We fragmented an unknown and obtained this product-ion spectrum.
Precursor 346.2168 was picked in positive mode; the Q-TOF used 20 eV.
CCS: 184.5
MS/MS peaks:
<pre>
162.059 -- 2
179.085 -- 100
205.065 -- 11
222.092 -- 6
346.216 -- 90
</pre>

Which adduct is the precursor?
[M+H]+
Anyone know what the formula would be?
C16H31N3O3S
Structure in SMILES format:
CC(CC1CCCCC1)NC(=O)N1CCC(CS(N)(=O)=O)CC1
